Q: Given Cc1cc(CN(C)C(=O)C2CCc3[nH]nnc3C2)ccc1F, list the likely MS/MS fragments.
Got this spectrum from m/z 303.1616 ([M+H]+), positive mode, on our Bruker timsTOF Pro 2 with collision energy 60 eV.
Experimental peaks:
[123.061] 100
[77.040] 31
[103.055] 30
[97.046] 9
[101.039] 4
[102.047] 4
[95.030] 3
[121.046] 3
